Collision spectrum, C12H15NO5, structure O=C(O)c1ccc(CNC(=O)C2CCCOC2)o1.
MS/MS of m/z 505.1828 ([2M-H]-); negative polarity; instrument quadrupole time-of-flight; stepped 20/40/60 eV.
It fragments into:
mz,intensity
252.087,100
208.097,31
128.072,8
96.045,57
